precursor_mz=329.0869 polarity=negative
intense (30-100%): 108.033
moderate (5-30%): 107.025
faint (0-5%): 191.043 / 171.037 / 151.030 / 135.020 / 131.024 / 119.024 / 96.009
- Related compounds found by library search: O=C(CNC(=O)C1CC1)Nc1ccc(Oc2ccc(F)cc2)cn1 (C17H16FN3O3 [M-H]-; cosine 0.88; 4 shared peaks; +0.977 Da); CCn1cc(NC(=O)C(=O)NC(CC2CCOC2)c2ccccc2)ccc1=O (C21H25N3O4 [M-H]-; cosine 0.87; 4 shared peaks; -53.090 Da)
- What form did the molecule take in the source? [M-H]-
- Neutral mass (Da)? 330.0940
- Candidate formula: C13H13F3N4O3
- Top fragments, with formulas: 108.033 C5H4N2O-, 107.025 C5H3N2O-
- Connectivity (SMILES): Cc1cc(CNC(=O)Nc2ccc(OCC(F)(F)F)nc2)on1
- Instrument: Bruker timsTOF Pro 2
- Collision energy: 40 eV
- CCS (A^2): 188.8
